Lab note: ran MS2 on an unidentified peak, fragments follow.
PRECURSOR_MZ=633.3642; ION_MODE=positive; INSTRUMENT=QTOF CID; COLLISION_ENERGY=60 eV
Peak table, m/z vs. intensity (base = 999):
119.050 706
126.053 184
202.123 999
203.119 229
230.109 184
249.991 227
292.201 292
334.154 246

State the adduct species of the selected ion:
[2M+H]+
Peak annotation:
203.119 C12H15N2O+, 202.123 C13H16NO+, 119.050 C8H7O+
Which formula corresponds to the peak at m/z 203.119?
C12H15N2O+
Write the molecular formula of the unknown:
C18H24N2O3
Calc. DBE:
8
Detected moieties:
amide; benzene ring; piperidine; morpholine
Resolved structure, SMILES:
Cc1cccc(C(=O)N2CCCCC2C(=O)N2CCOCC2)c1
